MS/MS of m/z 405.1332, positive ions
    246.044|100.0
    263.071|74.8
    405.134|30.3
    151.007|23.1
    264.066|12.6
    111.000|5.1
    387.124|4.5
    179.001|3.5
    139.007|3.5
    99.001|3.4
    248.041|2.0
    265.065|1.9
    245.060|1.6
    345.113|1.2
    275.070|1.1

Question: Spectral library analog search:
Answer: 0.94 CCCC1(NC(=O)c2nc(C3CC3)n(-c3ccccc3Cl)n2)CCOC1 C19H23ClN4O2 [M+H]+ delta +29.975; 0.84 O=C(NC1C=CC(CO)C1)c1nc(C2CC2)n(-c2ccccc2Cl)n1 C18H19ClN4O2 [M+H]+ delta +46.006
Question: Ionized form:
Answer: [M+H]+
Question: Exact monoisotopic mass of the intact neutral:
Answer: 404.1251
Question: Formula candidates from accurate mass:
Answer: C13H24F3N4O3PS (+0.1 ppm), C19H21ClN4O4 (+2.0 ppm), C12H23ClF6N4S (+5.7 ppm), C15H23ClFN6O2P (-8.3 ppm); 182 CHNOPSFCl formulas within 10 ppm
Question: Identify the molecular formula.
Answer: C19H21ClN4O4
Question: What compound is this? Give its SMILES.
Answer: O=C(O)CC1(NC(=O)c2nc(C3CC3)n(-c3ccccc3Cl)n2)CCOCC1
Question: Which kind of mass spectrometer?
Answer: Bruker timsTOF Pro 2
Question: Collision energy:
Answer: stepped 20/40/60 eV
Question: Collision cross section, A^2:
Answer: 198.6
